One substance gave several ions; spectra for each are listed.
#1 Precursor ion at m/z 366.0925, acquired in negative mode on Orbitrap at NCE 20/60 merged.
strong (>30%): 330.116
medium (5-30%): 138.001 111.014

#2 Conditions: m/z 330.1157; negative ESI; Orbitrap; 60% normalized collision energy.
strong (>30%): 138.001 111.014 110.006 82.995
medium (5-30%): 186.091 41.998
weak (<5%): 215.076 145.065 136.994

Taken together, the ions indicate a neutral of 331.1231 from 366.0925 as [M+Cl]-, 331.1230 from 330.1157 as [M-H]-.
Q: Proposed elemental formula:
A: C18H21NO3S
Q: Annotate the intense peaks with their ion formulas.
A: from the [M+Cl]- precursor, 330.116 C18H20NO3S-, 138.001 C6H4NOS-, 111.014 C5H5NS-
Q: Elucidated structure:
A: CCOC(=O)c1sc(NC(=O)Cc2ccc(C)c(C)c2)cc1C
